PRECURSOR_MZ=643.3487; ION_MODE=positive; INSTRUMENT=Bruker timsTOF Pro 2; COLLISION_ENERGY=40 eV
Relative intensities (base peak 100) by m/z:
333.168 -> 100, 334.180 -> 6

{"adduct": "[2M+Na]+", "formula": "C18H22N4O", "rdbe": "10"}
